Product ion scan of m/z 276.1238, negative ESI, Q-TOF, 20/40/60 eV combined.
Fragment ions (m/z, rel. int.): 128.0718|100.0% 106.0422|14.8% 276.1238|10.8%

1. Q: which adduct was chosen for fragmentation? [M-H]-
2. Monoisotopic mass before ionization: 277.1314
3. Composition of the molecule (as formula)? C15H19NO4
4. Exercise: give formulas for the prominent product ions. 128.0718 C6H10NO2-, 106.0422 C7H6O-
5. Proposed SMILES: COc1ccccc1CC(=O)N1CCC(C)(C(=O)O)C1
